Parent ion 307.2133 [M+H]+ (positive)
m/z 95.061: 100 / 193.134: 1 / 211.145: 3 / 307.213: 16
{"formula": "C16H26N4O2", "precursor_ion": "C16H27N4O2+", "fragments": "211.145 C11H19N2O2+; 95.061 C5H7N2+", "smiles": "Cn1cc(CN2CCCN(C(=O)C3CC(C)(O)C3)CC2)cn1", "name": "1-methyl-3-{4-[(1-methyl-1H-pyrazol-4-yl)methyl]-1,4-diazepane-1-carbonyl}cyclobutan-1-ol", "instrument": "Bruker timsTOF Pro 2", "collision_energy": "20 eV", "ccs": "175.6"}
